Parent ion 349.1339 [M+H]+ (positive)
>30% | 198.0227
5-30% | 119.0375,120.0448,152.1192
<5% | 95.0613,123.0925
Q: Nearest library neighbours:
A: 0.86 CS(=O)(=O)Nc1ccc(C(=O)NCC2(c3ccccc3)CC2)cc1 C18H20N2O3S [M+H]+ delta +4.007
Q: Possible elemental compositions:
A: C16H20N4O3S (+2.9 ppm), C8H25ClN8OS2 (-4.3 ppm), C9H25N4O6PS (+9.7 ppm); 87 CHNOPSFCl formulas within 10 ppm
Q: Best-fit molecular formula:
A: C16H20N4O3S
Q: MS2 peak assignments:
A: 198.0227 C8H8NO3S+, 152.1192 C8H14N3+, 123.0925 C7H11N2+, 120.0448 C7H6NO+
Q: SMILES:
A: C1CCC(c2ncc[nH]2)CN1C(=O)c1ccc(NS(C)(=O)=O)cc1
Q: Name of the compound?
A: N-{4-[3-(1H-imidazol-2-yl)piperidine-1-carbonyl]phenyl}methanesulfonamide
Q: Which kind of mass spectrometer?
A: Bruker timsTOF Pro 2
Q: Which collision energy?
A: 40 eV
Q: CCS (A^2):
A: 188.1
